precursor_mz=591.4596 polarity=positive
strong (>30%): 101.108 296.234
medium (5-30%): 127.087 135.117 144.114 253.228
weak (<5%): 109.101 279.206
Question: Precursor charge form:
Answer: [2M+H]+
Question: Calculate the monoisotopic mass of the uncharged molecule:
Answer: 295.2260
Question: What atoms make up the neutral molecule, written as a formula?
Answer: C16H29N3O2
Question: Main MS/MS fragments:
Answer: 296.234 C16H30N3O2+; 279.206 C16H27N2O2+; 253.228 C15H29N2O+; 144.114 C6H14N3O+; 135.117 C10H15+; 127.087 C6H11N2O+; 101.108 C5H13N2+
Question: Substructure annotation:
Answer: amide; urea
Question: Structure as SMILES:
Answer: CC(CC(=O)N1CCCN(C(N)=O)CC1)C1CCCCC1
Question: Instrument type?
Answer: Bruker timsTOF Pro 2
Question: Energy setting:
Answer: stepped 20/40/60 eV
Question: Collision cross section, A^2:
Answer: 240.4
